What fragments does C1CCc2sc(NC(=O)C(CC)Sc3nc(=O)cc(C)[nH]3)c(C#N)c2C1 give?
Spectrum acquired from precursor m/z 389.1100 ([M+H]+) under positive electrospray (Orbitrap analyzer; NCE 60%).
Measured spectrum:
- TALL [over 30%]: 84.044,124.075,183.059
- MEDIUM [5 to 30%]: 69.033,100.021,126.001,143.028,150.037,177.048,179.064,180.048,205.043,247.090,302.043,342.037,344.054
